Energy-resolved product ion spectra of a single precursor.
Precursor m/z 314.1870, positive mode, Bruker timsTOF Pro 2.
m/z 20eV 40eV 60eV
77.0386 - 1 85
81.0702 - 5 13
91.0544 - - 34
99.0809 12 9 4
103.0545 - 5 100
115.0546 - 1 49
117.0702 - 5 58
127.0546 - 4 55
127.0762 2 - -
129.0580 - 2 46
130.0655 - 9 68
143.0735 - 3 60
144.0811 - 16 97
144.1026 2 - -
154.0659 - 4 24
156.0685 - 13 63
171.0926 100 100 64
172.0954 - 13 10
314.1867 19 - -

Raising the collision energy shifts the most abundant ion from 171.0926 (C11H11N2+) to 103.0545 (C8H7+).
Adduct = [M+H]+
Fragments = 171.0926 C11H11N2+; 156.0685 C10H8N2+; 154.0659 C11H8N+; 144.0811 C10H10N+; 143.0735 C10H9N+; 130.0655 C9H8N+; 129.0580 C9H7N+; 103.0545 C8H7+
Formula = C18H23N3O2
Smiles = C1COCCC1(C)C(=O)NC(C)c1cccc(-n2cccn2)c1
Name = 4-methyl-N-{1-[3-(1H-pyrazol-1-yl)phenyl]ethyl}oxane-4-carboxamide
